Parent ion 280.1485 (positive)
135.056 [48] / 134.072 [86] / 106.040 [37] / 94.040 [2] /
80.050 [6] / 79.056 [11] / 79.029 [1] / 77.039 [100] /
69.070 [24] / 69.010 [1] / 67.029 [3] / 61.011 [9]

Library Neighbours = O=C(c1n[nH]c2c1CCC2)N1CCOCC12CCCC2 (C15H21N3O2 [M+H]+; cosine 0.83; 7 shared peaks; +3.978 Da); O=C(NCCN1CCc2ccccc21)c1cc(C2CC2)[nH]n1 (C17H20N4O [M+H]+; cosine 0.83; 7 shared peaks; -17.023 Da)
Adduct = [M+H]+
Formula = C14H21N3OS
Smiles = O=C(NCCSC1CCCC1)c1cc(C2CC2)[nH]n1
Instrument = Bruker timsTOF Pro 2
Collision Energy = 60 eV
Ccs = 170.7
